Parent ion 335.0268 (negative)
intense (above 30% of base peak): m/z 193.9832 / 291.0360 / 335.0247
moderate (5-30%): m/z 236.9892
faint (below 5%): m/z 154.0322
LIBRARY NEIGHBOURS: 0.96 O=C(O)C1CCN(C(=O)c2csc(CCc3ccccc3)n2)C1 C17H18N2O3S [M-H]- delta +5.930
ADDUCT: [M-H]-
NEUTRAL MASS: 336.0335
CANDIDATE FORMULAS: C15H13ClN2O3S (+1.6 ppm), C16H8N4O3S (+7.0 ppm), C19H4F4N2 (+9.0 ppm); 120 CHNOPSFCl formulas within 10 ppm
FORMULA: C15H13ClN2O3S
NEUTRAL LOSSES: CO2 (carbon dioxide) to 291.0360
SMILES: OC(=O)C1CCN(C(=O)c2csc(-c3ccccc3Cl)n2)C1
INSTRUMENT: Bruker timsTOF Pro 2
COLLISION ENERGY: 20 eV
CCS: 186.3
